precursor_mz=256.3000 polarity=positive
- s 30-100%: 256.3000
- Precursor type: [M]+
- Composition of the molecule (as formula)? C17H38N+
- Instrument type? Orbitrap ID-X
- Which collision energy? NCE 20
